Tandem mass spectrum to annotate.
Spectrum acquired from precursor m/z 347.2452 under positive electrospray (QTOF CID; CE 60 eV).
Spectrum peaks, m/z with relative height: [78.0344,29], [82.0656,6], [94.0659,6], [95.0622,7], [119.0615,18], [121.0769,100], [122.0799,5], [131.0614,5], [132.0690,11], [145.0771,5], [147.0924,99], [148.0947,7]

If [M+H]+ is correct, the neutral compound is 347.2452 - 1.0073 = 346.2379 Da.
Elemental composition C19H30N4O2 (+3.0 ppm, RDBE 7), picked from 15 formulas within 10 ppm.
Fragment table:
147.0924 C9H11N2+, loss of C10H20N2O2
145.0771 C9H9N2+, loss of C10H22N2O2
132.0690 C8H8N2+, loss of C11H23N2O2
121.0769 C7H9N2+, loss of C12H22N2O2
119.0615 C7H7N2+, loss of C12H24N2O2
95.0622 C5H7N2+, loss of C14H24N2O2
94.0659 C6H8N+, loss of C13H23N3O2
82.0656 C5H8N+, loss of C14H23N3O2
78.0344 C5H4N+, loss of C14H27N3O2
Observed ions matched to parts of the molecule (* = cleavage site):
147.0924 *CCN(CC*)c1ccccn1
145.0771 *CCN(CC*)c1ccccn1
94.0659 *CC1CCN(*)CC1
82.0656 *C1CCN(*)CC1
We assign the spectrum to 1-[4-(ethoxymethyl)piperidin-1-yl]-2-[4-(pyridin-2-yl)piperazin-1-yl]ethan-1-one, formula C19H30N4O2, SMILES O(CC)CC1CCN(C(=O)CN2CCN(c3ccccn3)CC2)CC1.
